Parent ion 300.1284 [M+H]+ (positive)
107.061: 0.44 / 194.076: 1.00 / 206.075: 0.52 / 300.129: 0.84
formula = C15H17N5S
fragments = 206.075 C10H12N3S+, 194.076 C9H12N3S+, 107.061 C6H7N2+
name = N,5,6-trimethyl-N-[2-(pyrazin-2-yl)ethyl]thieno[2,3-d]pyrimidin-4-amine
smiles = Cc1sc2ncnc(N(C)CCc3cnccn3)c2c1C
instrument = Bruker timsTOF Pro 2
collision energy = 20 eV
ccs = 163.5
